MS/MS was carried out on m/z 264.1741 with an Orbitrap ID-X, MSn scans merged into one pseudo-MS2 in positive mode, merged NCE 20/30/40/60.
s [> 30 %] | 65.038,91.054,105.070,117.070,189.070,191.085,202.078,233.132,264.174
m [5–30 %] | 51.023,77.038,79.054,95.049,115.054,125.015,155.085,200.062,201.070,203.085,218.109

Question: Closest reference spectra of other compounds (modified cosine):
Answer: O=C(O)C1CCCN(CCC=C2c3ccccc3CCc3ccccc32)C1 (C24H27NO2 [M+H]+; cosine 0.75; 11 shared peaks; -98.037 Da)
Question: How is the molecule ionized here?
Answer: [M+H]+
Question: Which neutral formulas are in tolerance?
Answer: C11H25N3O2S (+0.3 ppm), C9H19F2N7 (-0.7 ppm), C19H21N (-2.2 ppm)
Question: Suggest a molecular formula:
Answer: C19H21N
Question: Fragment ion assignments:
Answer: 233.132 C18H17+; 117.070 C9H9+; 91.054 C7H7+
Question: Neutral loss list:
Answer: CH5N (methylamine) to 233.132
Question: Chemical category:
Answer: Benzenoids > Dibenzocycloheptenes
Question: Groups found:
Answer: secondary amine; benzene ring
Question: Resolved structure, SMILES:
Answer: CNCCC=C1c2ccccc2CCc2ccccc21
Question: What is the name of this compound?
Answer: nortriptyline
